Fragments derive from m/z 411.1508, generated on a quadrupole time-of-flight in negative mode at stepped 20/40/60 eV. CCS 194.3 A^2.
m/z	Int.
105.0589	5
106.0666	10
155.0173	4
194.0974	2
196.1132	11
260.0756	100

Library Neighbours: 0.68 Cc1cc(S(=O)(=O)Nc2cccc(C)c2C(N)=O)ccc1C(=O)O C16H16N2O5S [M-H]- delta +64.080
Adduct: [M-H]-
Formula: C21H24N4O3S
Fragments: 260.0756 C14H14NO2S-; 155.0173 C7H7O2S-; 106.0666 C7H8N-; 105.0589 C7H7N-
Smiles: Cc1ccc(N(CCC(=O)Nc2cnn(C)c2)S(=O)(=O)c2ccc(C)cc2)cc1
Name: N-(1-methyl-1H-pyrazol-4-yl)-3-[N-(4-methylphenyl)-4-methylbenzenesulfonamido]propanamide
